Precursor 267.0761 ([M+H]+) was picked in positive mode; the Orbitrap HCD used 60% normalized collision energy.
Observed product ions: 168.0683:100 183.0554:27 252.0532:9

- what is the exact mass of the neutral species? 266.0691
- Provide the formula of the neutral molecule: C15H10N2O3
- What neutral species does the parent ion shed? CH3 (a methyl radical) to 252.0532
- NP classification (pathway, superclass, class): Alkaloids; Tryptophan alkaloids; Carboline alkaloids
- What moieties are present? methoxy; benzene ring; pyridine; indole
- Chemical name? Nigakinone
- Which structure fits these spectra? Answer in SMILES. c1(OC)c(O)c(=O)n2c3ccccc3c3ccnc1c32
